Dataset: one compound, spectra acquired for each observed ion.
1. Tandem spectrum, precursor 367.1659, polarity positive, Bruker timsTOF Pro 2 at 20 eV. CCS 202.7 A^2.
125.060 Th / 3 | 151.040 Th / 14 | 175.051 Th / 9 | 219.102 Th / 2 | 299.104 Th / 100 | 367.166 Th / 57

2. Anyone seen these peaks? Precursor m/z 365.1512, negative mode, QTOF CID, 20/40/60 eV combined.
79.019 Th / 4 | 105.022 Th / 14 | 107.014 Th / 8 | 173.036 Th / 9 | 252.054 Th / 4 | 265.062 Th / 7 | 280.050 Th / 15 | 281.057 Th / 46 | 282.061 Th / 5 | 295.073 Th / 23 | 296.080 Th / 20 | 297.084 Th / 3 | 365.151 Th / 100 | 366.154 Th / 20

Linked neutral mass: 366.1586 from 367.1659 as [M+H]+; 366.1585 from 365.1512 as [M-H]-
FORMULA: C21H22N2O4
FRAGMENTS: from the [M+H]+ precursor, 299.104 C16H15N2O4+, 175.051 C9H7N2O2+, 151.040 C8H7O3+, 125.060 C7H9O2+
SMILES: COc1cc(C(=O)Nc2ccc3c(c2)C(=O)NC3)ccc1OC1CCCC1
NAME: 4-(cyclopentyloxy)-3-methoxy-N-(3-oxo-2,3-dihydro-1H-isoindol-5-yl)benzamide
